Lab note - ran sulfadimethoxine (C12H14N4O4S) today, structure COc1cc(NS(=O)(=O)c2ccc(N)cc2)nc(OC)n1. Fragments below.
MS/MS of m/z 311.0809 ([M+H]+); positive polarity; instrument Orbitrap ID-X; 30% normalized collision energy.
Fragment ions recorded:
79.0213 30
92.0496 244 C6H6N+
108.0445 369
110.0601 23
154.0614 28 C6H8N3O2+
155.0692 81
156.0116 967 C6H6NO2S+
156.0770 999 C6H10N3O2+
173.0592 21
218.0237 140 C6H8N3O4S+
230.0805 33
245.1040 216
311.0816 187 C12H15N4O4S+
